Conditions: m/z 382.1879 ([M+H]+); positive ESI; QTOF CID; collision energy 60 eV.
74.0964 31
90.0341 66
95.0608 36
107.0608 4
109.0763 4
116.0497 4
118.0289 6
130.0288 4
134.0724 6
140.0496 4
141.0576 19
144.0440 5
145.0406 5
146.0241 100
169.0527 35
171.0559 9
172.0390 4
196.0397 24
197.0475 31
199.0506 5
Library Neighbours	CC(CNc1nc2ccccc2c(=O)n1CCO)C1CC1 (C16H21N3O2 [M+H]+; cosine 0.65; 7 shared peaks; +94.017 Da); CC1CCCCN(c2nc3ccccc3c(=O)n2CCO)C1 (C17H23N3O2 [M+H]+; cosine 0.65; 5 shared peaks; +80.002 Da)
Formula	C20H23N5O3
Smiles	c1(C)cnn(Cc2cc(C(=O)Nc3ccccc3C(=O)N(CC)CC)no2)c1
